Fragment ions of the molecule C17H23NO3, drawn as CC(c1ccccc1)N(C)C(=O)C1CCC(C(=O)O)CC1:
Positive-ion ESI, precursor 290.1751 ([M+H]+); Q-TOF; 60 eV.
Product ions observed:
- > 30 %: 77.0394 [C6H5+],79.0549 [C6H7+],103.0549 [C8H7+],105.0704 [C8H9+]
- 5–30 %: 81.0705 [C6H9+]
- ≤ 5 %: 91.0549 [C7H7+]
